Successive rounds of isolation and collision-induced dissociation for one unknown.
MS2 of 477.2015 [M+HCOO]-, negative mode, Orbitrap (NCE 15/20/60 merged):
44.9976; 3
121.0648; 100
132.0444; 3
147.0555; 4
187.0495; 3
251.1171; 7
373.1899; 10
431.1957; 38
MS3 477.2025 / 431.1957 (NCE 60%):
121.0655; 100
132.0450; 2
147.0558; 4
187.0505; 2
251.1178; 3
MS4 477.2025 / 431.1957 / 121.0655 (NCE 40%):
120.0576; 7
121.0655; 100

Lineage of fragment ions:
C27H29N2O6-, minus CH2O2 gives C26H27N2O4-, minus C18H18N2O3 gives C8H9O-
Question: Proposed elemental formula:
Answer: C26H28N2O4
Question: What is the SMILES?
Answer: Cc1cccc(C)c1OCC(=O)Nc1cccc(NC(=O)COc2c(C)cccc2C)c1
